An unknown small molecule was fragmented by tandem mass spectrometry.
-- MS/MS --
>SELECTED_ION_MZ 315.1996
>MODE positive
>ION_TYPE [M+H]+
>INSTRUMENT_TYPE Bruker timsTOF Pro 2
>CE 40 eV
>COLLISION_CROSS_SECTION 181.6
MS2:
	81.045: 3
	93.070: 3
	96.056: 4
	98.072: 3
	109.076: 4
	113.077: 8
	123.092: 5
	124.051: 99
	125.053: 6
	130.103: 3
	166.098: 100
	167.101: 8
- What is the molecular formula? C15H24F2N4O
- Assigned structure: CC(C)c1nn(C)cc1NC(=O)NCCC1CCC(F)(F)C1
